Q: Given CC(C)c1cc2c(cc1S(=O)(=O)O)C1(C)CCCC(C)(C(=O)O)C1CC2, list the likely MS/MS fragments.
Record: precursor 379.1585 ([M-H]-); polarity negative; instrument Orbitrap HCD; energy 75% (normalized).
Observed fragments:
79.9567   31 | 80.9645   19 | 235.0419   2 | 249.0576   3 | 250.0656   4 | 263.0732   14 | 265.0889   7 | 277.0888   100 | 291.1049   4 | 319.1359   3 | 363.1255   5 | 379.1568   3
